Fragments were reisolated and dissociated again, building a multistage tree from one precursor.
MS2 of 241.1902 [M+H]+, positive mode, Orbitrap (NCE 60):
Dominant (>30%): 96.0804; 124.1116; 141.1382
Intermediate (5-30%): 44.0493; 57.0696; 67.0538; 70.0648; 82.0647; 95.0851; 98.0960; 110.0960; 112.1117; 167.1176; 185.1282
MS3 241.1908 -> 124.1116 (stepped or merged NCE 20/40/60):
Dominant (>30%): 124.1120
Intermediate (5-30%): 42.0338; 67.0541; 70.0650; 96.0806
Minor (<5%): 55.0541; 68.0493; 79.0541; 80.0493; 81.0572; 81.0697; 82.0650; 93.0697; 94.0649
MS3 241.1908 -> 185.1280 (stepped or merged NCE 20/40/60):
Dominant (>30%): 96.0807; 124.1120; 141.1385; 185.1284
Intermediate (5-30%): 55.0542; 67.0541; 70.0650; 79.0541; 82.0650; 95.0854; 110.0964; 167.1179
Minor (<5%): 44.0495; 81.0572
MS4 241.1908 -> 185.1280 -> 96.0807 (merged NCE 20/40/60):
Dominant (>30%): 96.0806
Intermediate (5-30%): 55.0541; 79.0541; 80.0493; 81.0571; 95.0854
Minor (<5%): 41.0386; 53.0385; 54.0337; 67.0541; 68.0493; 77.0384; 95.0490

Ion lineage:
C13H25N2O2+ -(C5H11NO2)-> C8H14N+
C13H25N2O2+ -(C4H8)-> C9H17N2O2+ -(C3H7NO2)-> C6H10N+
Q: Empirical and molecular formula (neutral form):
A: C13H24N2O2
Q: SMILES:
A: CC(C)(C)OC(=O)N1CCC2NCCCC2C1
